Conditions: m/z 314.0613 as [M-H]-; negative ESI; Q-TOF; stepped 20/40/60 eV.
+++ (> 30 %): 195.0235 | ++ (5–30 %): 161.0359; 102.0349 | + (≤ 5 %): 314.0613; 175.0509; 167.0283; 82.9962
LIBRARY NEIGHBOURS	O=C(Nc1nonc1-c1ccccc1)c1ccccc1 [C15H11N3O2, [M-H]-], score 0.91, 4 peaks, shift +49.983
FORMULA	C15H13N3O3S
SMILES	O=C(Cn1c(-c2ccccc2)noc1=O)NCc1cccs1
